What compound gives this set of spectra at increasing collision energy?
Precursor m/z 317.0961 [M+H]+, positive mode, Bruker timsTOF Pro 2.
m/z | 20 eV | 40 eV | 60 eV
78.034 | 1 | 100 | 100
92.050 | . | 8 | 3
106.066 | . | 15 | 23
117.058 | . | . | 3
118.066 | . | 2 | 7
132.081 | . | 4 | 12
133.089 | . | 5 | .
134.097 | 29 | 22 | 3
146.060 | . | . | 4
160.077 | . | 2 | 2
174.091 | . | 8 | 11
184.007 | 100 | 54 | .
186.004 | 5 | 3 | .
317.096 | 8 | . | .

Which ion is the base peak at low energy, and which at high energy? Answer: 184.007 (C7H6NO3S+) and 78.034 (C5H4N+), respectively.
1. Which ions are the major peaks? 184.007 C7H6NO3S+; 174.091 C11H12NO+; 134.097 C9H12N+; 132.081 C9H10N+; 106.066 C7H8N+; 78.034 C5H4N+
2. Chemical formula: C16H16N2O3S
3. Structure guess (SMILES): O=C(CS(=O)(=O)c1ccccn1)N1CCCc2ccccc21
